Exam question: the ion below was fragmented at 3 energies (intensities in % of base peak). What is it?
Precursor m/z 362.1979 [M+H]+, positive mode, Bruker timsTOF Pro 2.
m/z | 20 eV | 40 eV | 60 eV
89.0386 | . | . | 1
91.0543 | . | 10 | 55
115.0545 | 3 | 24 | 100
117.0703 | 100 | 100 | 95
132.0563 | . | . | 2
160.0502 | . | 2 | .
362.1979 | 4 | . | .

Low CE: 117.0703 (C9H9+) most intense. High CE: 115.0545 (C9H7+) most intense.
What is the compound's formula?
C21H23N5O
Putative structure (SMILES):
Cc1[nH]nc2ncc(C(=O)N3CCN(CC=Cc4ccccc4)CC3)cc12
Any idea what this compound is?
1-{3-methyl-2H-pyrazolo[3,4-b]pyridine-5-carbonyl}-4-(3-phenylprop-2-en-1-yl)piperazine
